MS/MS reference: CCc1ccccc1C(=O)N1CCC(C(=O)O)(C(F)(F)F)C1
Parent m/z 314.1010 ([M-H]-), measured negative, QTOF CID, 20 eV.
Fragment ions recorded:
#M/Z	Abundance
210.0925	1.00
158.0617	0.85
270.1117	0.56
250.1055	0.24
98.0412	0.22
230.0981	0.19
148.0780	0.11
211.1011	0.03
CCS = 178.8
